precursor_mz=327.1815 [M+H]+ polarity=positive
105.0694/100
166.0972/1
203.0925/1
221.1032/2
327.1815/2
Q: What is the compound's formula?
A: C18H22N4O2
Q: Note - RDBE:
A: 10
Q: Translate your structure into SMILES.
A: C(c1ccccc1C)N(C)C(=O)c1ccnc(N2CCOCC2)n1
Q: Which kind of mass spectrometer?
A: Orbitrap ID-X
Q: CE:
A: NCE 30%
